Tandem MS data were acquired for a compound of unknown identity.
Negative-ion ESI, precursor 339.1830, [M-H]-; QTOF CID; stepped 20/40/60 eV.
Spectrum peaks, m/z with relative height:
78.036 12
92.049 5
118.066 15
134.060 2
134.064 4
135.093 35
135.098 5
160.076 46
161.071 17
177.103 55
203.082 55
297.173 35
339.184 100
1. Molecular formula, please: C19H24N4O2
2. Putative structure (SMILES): c1cc(C(CC)NC(=O)NC(C)c2cccc(NC(C)=O)c2)ccn1
